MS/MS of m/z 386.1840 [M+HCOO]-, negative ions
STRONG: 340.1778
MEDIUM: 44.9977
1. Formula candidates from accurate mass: C15H32FNO2S2 (-0.2 ppm), C12H29Cl2N7 (-1.0 ppm), C18H23N5O2 (+1.8 ppm), C14H28FNO7 (+2.4 ppm), C12H25F2N5O4 (-4.9 ppm); 16 CHNOPSFCl formulas within 5 ppm
2. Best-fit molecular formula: C18H23N5O2
3. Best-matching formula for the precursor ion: C19H24N5O4-
4. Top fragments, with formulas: 340.1778 C18H22N5O2-
5. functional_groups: amide; lactam; benzene ring
6. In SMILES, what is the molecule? Cn1nnc2cc(C(=O)NC3CC(=O)N(C4CCCCC4)C3)ccc21
7. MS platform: Orbitrap ID-X
8. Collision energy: NCE 15
